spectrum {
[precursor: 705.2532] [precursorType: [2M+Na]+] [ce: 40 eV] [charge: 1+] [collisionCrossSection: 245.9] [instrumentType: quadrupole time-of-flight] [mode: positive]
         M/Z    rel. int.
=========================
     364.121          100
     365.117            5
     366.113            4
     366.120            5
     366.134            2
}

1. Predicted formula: C17H19N5OS
2. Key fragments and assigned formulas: 364.121 C17H19N5NaOS+
